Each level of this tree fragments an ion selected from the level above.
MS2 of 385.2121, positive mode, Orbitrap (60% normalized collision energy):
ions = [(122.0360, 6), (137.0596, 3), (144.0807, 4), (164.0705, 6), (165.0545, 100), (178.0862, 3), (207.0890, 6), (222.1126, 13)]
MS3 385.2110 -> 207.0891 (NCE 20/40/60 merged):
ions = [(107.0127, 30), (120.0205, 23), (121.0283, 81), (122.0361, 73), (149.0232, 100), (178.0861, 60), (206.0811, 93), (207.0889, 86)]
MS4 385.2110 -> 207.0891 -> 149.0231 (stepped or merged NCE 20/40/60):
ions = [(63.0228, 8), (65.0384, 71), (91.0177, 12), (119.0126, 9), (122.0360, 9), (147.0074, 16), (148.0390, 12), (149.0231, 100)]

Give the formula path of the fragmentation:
C22H29N2O4+ -(C11H16NO)-> C11H13NO3+ -(C3H8N)-> C8H5O3+
Adduct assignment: [M+H]+
Molecular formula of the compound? C22H28N2O4
SMILES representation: COc1cccc(C(=O)NCCCN2CCOC(c3ccccc3)C2)c1OC
